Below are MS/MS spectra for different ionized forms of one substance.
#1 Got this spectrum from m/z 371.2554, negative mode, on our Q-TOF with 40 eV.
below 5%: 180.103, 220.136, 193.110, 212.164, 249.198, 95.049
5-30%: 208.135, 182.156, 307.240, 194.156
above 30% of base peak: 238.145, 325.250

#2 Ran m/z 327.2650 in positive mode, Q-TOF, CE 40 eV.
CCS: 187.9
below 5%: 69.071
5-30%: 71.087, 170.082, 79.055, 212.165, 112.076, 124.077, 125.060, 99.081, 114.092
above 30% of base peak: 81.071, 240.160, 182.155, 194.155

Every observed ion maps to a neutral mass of 326.2572 from 371.2554 as [M+HCOO]-, 326.2577 from 327.2650 as [M+H]+.
{"formula": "C18H34N2O3", "fragments": "from the [M+H]+ precursor, 240.160 C13H22NO3+; 194.155 C12H20NO+; 182.155 C11H20NO+; 81.071 C6H9+; 71.087 C5H11+", "smiles": "CC(C)(C)CNC(=O)CC1(C(=O)NCC(C)(C)C)CCOCC1"}
